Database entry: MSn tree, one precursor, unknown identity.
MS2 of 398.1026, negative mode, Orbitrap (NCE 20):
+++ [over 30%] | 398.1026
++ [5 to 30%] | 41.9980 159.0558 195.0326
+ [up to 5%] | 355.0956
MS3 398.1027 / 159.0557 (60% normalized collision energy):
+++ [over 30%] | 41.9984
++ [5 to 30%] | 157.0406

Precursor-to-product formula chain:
C19H17ClN5O3-, minus C10H10ClN3O2 gives C9H7N2O-
Question: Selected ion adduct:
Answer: [M-H]-
Question: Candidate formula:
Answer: C19H18ClN5O3
Question: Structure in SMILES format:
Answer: NC(=O)N1CCc2cc(NC(=O)c3cc(N4CCNC4=O)ccc3Cl)ccc21
